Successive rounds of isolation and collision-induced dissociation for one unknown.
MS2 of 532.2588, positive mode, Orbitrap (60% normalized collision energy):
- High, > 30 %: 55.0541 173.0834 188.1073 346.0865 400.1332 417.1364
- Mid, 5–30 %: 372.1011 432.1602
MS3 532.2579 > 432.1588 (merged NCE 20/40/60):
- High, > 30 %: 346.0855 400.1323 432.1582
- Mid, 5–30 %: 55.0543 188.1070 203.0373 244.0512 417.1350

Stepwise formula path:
C29H35ClN7O+ -(C5H12N2)-> C24H23ClN5O+
Selected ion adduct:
[M+H]+
Formula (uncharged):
C29H34ClN7O
How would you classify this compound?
Organoheterocyclic compounds > Piperidines > Phenylpiperidines
Proper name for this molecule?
HG-14-10-04
Annotated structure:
COc1cc(N2CCC(N3CCN(C)CC3)CC2)ccc1Nc1ncc(Cl)c(-c2c[nH]c3ccccc23)n1
